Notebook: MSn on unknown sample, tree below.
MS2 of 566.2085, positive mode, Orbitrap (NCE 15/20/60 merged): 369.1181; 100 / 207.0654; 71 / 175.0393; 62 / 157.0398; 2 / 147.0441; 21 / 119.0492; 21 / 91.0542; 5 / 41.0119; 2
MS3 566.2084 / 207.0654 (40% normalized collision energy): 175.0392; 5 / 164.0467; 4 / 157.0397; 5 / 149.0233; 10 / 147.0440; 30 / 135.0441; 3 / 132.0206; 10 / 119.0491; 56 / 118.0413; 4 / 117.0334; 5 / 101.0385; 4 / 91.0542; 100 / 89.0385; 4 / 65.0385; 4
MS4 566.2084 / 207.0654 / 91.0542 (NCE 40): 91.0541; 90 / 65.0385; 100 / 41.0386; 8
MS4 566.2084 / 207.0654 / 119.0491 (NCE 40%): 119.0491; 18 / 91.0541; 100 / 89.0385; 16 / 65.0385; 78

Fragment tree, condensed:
C23H36NO15+, minus C12H25NO11 gives C11H11O4+, minus C4H4O4 gives C7H7+
C23H36NO15+, minus C12H25NO11 gives C11H11O4+, minus C3H4O3 gives C8H7O+
adduct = [M+NH4]+
formula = C23H32O15
class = Cinnamic acids and derivatives / Hydroxycinnamic acids and derivatives
smiles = OCC1(OC2OC(CO)C(O)C(O)C2O)OC(CO)C(O)C1OC(=O)C=Cc1cc(OC)c(O)c(OC)c1
name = Sibiricose A6
